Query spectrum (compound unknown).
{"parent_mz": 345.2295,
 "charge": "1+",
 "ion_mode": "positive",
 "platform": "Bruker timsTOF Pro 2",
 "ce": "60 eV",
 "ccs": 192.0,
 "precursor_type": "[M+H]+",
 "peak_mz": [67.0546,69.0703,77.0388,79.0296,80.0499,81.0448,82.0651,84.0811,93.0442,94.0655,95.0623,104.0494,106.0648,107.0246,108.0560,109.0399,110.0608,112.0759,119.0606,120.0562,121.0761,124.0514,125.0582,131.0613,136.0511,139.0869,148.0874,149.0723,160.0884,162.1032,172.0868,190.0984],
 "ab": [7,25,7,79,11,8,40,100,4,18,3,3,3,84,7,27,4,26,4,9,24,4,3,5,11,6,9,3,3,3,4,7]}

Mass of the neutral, [M+H]+ basis: 345.2295 - 1.0073 = 344.2222 Da
Tolerance 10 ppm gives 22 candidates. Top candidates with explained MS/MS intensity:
C19H28N4O2 +2.9 ppm, 100%
C14H29ClN8 +5.4 ppm, 92%
C12H25FN10O +7.4 ppm, 98%
Tied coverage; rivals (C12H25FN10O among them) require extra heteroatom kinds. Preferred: C19H28N4O2, +2.9 ppm, RDBE 8.
Top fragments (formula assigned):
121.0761 C7H9N2+, loss of C12H20N2O2
112.0759 C6H10NO+, loss of C13H19N3O
109.0399 C5H5N2O+, loss of C14H24N2O
107.0246 C5H3N2O+, loss of C14H26N2O
94.0655 C6H8N+, loss of C13H21N3O2
84.0811 C5H10N+, loss of C14H19N3O2; tetrahydropyridinium (piperidine type)
82.0651 C5H8N+, loss of C14H21N3O2
79.0296 C4H3N2+, loss of C15H26N2O2
69.0703 C5H9+, loss of C14H20N4O2
The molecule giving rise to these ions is Cc1nc(C#N)c(N2CCC(C(=O)NC3CCCC(C)CC3)CC2)o1 (C19H28N4O2).
